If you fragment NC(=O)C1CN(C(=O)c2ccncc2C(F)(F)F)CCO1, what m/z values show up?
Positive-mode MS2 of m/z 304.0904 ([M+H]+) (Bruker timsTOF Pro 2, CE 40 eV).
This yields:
- 86.0612 <0.053> = C4H8NO+
- 131.0248 <0.031>
- 146.0222 <0.353> = C6H3F3N+
- 147.0310 <0.092> = C8H5NO2+
- 148.0378 <0.468> = C6H5F3N+
- 151.0312 <0.023>
- 156.0262 <0.026>
- 174.0169 <1.000> = C7H3F3NO+
- 183.0375 <0.023>
- 187.0485 <0.023> = C8H6F3N2+
- 191.0626 <0.047>
- 215.0435 <0.028> = C9H6F3N2O+
- 239.0637 <0.080>
- 259.0698 <0.039> = C11H10F3N2O2+
Ion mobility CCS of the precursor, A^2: 160.6
